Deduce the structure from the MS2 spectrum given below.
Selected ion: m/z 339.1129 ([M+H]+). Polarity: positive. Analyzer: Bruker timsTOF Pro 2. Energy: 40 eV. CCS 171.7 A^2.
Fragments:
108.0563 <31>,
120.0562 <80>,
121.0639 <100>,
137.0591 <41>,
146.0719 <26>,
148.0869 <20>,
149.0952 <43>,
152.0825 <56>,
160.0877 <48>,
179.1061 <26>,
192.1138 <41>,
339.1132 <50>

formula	C14H18N4O4S
groups	methoxy, aniline nitrogen, sulfonamide, pyrrolidine, furan, pyrimidine
smiles	S(=O)(=O)(NCC1CC(OC)CN1c1ccncn1)c1ccco1
